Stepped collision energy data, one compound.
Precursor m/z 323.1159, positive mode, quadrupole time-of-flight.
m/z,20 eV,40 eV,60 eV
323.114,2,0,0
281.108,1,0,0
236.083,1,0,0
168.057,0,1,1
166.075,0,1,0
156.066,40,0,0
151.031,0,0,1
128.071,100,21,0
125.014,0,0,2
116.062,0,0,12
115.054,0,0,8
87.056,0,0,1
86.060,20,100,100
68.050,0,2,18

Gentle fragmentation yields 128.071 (C6H10NO2+) as the main ion, while stronger fragmentation makes 86.060 (C4H8NO+) the main ion.
What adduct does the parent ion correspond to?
[M+H]+
Propose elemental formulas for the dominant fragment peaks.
156.066 C7H10NO3+, 128.071 C6H10NO2+, 116.062 C9H8+, 86.060 C4H8NO+, 68.050 C4H6N+
Best-fit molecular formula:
C16H19ClN2O3
Report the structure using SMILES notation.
CC(=O)N1CC(O)CC1C(=O)NC1(c2cccc(Cl)c2)CC1
